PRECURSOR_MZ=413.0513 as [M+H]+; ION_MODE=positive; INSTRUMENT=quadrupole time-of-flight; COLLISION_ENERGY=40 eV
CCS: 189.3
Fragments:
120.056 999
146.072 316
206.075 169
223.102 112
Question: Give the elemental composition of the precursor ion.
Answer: C16H18ClN4O3S2+
Question: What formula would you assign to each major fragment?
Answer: 223.102 C10H15N4S+, 206.075 C10H12N3S+, 146.072 C8H8N3+, 120.056 C6H6N3+
Question: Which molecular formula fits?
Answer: C16H17ClN4O3S2
Question: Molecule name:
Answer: 3-chloro-2-hydroxy-N-[3-(methylsulfanyl)-1-{[1,2,4]triazolo[4,3-a]pyridin-3-yl}propyl]benzene-1-sulfonamide
Question: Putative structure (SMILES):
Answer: CSCCC(NS(=O)(=O)c1cccc(Cl)c1O)c1nnc2ccccn12
